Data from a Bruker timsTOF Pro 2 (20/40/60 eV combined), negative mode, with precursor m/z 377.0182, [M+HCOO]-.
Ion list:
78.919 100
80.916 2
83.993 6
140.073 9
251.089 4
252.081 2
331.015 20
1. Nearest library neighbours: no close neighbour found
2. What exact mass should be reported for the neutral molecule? 332.0194
3. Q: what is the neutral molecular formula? C12H17BrN2O2S
4. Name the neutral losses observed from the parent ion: CH2O2 (formic acid from the adduct) to 331.015
5. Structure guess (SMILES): CC(CO)(NC(=O)NCc1ccc(Br)s1)C1CC1
6. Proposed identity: 1-[(5-bromothiophen-2-yl)methyl]-3-(2-cyclopropyl-1-hydroxypropan-2-yl)urea
